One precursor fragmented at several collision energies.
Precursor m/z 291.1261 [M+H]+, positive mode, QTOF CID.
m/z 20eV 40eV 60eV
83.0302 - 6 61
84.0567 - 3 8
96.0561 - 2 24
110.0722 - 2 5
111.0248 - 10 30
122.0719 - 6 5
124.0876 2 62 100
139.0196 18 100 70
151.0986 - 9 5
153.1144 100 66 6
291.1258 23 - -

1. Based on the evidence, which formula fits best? C14H15FN4O2
2. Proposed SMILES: Cc1nc(C2CCN(C(=O)c3ccc(F)cc3O)C2)n[nH]1
